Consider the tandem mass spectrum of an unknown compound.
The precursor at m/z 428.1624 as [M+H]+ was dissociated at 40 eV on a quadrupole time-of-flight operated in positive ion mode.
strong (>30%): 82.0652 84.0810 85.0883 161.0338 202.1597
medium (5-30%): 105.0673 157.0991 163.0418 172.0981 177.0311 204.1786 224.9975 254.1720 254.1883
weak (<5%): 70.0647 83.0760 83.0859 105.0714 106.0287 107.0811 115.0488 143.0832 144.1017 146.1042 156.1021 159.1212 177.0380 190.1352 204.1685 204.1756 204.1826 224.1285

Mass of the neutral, [M+H]+ basis: 428.1624 - 1.0073 = 427.1551 Da
Mass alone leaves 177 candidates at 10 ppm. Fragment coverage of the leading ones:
C15H22FN9O3S +0.2 ppm, 91%
C16H26N7O3PS -1.0 ppm, 90%
C22H25N3O4S -3.4 ppm, 96%
Consensus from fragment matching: C22H25N3O4S (-3.4 ppm error, RDBE 12).
What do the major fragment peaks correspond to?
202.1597 C14H20N+, loss of C8H6N2O4S
161.0338 C8H5N2O2+, loss of C14H21NO2S
85.0883 C5H11N+, loss of C17H15N2O4S
84.0810 C5H10N+, loss of C17H16N2O4S; tetrahydropyridinium (piperidine type)
82.0652 C5H8N+, loss of C17H18N2O4S
Observed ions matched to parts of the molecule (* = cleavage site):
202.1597 *N1CCC(CCc2ccc(C)cc2)CC1
161.0338 *c1ccc2[nH]c(=O)[nH]c(=O)c2c1
85.0883 *C1CCN(*)CC1
84.0810 *C1CCN(*)CC1
The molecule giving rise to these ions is Cc1ccc(CCC2CCN(S(=O)(=O)c3ccc4[nH]c(=O)[nH]c(=O)c4c3)CC2)cc1 (C22H25N3O4S).
